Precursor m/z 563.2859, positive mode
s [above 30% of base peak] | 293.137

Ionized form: [2M+Na]+. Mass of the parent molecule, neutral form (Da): 270.1481. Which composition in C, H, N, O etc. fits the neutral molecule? C15H18N4O. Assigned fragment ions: 293.137 C15H18N4NaO+. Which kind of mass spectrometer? Bruker timsTOF Pro 2. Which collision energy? 60 eV. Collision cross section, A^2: 233.9.
